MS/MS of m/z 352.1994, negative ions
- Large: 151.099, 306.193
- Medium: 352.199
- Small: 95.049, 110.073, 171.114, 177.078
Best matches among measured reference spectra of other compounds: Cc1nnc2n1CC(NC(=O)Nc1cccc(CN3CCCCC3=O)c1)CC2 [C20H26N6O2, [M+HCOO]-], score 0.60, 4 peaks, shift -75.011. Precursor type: [M+HCOO]-. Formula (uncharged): C15H25N5O2. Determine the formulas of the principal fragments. 306.193 C15H24N5O2-, 171.114 C8H15N2O2-, 151.099 C7H11N4-. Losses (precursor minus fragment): CH2O2 (formic acid from the adduct) to 306.193. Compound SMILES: C1(NC(=O)NC2(CCC)CCOC2)CCc2nc(C)nn2C1. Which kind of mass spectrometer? Bruker timsTOF Pro 2. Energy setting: stepped 20/40/60 eV. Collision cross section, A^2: 189.7.
